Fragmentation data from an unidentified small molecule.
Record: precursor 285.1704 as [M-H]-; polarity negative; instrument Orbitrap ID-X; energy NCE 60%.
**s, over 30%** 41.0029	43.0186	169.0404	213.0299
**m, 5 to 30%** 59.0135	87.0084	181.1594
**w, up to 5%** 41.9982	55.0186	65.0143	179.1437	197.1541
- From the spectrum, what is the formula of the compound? C15H26O5
- Suggested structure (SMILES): C=CCCCCCCCCC(C(=O)O)C(O)CC(=O)O
